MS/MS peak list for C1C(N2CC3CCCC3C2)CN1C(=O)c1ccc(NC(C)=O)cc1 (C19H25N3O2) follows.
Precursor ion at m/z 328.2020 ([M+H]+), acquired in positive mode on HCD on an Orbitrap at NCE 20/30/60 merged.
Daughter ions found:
+++ (> 30 %):
120.044 [C7H6NO+] / 150.128 [C10H16N+] / 162.055 [C9H8NO2+] / 328.202 [C19H26N3O2+]
++ (5–30 %):
121.028 / 124.112 [C8H14N+] / 166.147 [C10H18N2+]
+ (≤ 5 %):
81.070 [C6H9+] / 92.050 [C6H6N+] / 95.086 [C7H11+] / 168.138 / 285.160 [C17H21N2O2+]
